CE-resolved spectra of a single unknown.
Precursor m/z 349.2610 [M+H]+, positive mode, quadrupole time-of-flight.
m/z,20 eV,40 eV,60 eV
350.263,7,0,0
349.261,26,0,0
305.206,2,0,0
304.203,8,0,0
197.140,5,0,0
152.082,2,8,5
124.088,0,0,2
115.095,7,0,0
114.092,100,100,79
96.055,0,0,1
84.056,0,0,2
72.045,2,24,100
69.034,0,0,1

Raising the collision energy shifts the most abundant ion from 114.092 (C6H12NO+) to 72.045 (C3H6NO+).
fragments	114.092 C6H12NO+, 72.045 C3H6NO+
formula	C19H32N4O2
smiles	CC(C)C1CCC(C(=O)Nc2ccn(CCCC(=O)N(C)C)n2)CC1
name	(1r,4r)-N-{1-[3-(dimethylcarbamoyl)propyl]-1H-pyrazol-3-yl}-4-(propan-2-yl)cyclohexane-1-carboxamide
